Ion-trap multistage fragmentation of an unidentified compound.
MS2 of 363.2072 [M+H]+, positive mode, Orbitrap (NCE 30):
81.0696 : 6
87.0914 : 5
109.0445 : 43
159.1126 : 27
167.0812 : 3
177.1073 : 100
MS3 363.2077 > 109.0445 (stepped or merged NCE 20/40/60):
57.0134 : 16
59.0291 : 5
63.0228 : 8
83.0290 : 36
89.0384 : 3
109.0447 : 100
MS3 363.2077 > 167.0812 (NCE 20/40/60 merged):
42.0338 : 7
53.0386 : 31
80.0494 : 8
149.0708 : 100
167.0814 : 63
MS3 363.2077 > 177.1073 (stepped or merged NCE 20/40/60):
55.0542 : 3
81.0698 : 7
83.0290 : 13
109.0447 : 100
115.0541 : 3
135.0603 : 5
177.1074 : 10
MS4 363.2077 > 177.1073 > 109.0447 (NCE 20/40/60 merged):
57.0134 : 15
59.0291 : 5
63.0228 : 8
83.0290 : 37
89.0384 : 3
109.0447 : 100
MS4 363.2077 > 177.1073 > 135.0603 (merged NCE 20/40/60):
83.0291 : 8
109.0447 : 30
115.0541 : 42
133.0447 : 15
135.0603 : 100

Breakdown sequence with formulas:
C20H28FN2O3+ -(C13H22N2O3)-> C7H6F+
C20H28FN2O3+ -(C12H17FO)-> C8H11N2O2+
C20H28FN2O3+ -(C8H14N2O3)-> C12H14F+ -(C5H8)-> C7H6F+
C20H28FN2O3+ -(C8H14N2O3)-> C12H14F+ -(C3H6)-> C9H8F+
Deduce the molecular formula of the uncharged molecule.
C20H27FN2O3
Please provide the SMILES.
CC(O)C(=O)N1CCN(C(=O)C2(c3ccc(F)cc3)CCCCC2)CC1
